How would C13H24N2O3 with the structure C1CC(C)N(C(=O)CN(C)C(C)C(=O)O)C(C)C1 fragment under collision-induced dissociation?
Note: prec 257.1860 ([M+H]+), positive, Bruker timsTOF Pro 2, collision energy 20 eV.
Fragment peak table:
88.0770   12 [C4H10NO+] / 114.1289   12 [C7H16N+] / 116.0714   100 [C5H10NO2+] / 211.1811   8 [C12H23N2O+] / 257.1868   26 [C13H25N2O3+]
CCS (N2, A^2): 162.6
